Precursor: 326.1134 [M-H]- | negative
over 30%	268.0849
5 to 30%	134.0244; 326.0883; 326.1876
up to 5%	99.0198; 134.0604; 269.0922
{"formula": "C17H17N3O4", "precursor_ion": "C17H16N3O4-", "groups": "amide; benzene ring; pyridine", "name": "N-[4-(carbamoylmethoxy)phenyl]-6-cyclopropyl-2-oxo-1,2-dihydropyridine-4-carboxamide", "smiles": "C(Oc1ccc(NC(=O)c2cc(C3CC3)[nH]c(=O)c2)cc1)C(N)=O", "instrument": "Orbitrap ID-X", "collision_energy": "30% (normalized)"}
